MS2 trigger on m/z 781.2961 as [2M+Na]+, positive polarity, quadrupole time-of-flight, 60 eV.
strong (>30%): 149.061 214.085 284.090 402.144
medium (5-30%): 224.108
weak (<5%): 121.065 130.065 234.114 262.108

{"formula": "C21H21N3O4", "smiles": "c1(-c2noc(C3COCCN3C(=O)c3ccccc3OCC)n2)ccccc1"}
